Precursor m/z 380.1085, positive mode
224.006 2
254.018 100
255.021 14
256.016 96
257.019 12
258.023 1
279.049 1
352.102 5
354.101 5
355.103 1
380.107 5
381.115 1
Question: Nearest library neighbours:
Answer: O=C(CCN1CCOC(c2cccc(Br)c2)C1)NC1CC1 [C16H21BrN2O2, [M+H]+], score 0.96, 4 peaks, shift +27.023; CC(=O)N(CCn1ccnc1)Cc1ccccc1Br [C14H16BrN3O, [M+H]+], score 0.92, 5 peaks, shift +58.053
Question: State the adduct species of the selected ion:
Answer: [M+H]+
Question: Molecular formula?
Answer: C16H22BrN5O
Question: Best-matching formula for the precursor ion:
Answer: C16H23BrN5O+
Question: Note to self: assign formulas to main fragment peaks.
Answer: 254.018 C11H13BrNO+
Question: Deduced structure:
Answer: CCCCn1nnnc1CN1CCOC(c2ccc(Br)cc2)C1
Question: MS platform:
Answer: Bruker timsTOF Pro 2
Question: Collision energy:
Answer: 20 eV
Question: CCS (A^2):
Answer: 191.1
